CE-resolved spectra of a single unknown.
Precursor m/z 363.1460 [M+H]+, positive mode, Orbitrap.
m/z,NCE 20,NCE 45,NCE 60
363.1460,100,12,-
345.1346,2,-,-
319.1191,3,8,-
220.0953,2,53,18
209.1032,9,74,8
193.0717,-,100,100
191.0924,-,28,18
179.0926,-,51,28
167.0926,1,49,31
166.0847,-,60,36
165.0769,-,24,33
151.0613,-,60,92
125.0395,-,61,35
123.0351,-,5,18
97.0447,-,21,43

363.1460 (C17H20FN4O4+) dominates at low energy and 193.0717 (C8H9N4O2+) at high energy.
Give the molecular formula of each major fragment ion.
220.0953 C10H12N4O2+; 209.1032 C9H13N4O2+; 193.0717 C8H9N4O2+; 191.0924 C9H11N4O+; 179.0926 C8H11N4O+; 167.0926 C7H11N4O+; 166.0847 C7H10N4O+; 165.0769 C7H9N4O+
What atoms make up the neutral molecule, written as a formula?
C17H19FN4O4
Best-matching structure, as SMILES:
Cn1ncc(NC(=O)COc2ccc(F)cc2)c(N2CCOCC2)c1=O
